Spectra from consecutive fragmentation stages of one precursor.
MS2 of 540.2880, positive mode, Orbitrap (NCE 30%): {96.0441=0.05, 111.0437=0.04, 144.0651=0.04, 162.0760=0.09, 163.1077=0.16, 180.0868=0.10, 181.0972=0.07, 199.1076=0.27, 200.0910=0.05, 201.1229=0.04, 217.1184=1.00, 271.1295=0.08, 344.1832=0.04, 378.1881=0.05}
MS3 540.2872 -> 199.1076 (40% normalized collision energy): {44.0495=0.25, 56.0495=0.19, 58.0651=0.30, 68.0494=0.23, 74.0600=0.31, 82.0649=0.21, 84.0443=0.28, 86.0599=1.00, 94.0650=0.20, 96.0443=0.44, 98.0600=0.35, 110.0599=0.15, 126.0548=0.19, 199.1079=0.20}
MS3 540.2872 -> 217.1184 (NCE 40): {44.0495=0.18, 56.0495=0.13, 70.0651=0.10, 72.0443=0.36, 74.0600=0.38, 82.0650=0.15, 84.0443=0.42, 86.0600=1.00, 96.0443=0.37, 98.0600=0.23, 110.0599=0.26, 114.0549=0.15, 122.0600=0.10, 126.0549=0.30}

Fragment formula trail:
C21H42N5O11+ -(C12H27N3O8)-> C9H15N2O3+
C21H42N5O11+ -(C12H25N3O7)-> C9H17N2O4+
Which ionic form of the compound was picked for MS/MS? [M+H]+
Predicted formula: C21H41N5O11
Compound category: Carbohydrates and carbohydrate conjugates
Pathway, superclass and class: Carbohydrates / Polyols / Amino cyclitols
Compound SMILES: CNC1C(OC2OC(CO)C(N)C(O)C2O)OC2CC(N)C(OC3C(N)CC(N)C(O)C3O)OC2C1O
What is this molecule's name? apramycin
